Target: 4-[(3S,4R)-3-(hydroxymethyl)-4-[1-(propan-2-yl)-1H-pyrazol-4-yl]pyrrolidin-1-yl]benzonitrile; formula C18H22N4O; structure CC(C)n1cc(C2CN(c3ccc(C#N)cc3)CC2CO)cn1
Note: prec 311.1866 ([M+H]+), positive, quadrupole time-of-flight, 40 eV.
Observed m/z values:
80.050 ... 4 (C5H6N+), 81.045 ... 15 (C4H5N2+), 94.066 ... 13 (C6H8N+), 95.062 ... 4 (C5H7N2+), 104.050 ... 5 (C7H6N+), 107.061 ... 7 (C6H7N2+), 119.061 ... 4 (C7H7N2+), 121.077 ... 28 (C7H9N2+), 129.045 ... 6 (C8H5N2+), 131.061 ... 100 (C8H7N2+), 133.076 ... 5 (C8H9N2+), 139.087 ... 17 (C7H11N2O+), 168.068 ... 4 (C11H8N2+), 169.076 ... 5 (C11H9N2+), 183.091 ... 9 (C12H11N2+), 269.140 ... 21 (C15H17N4O+)
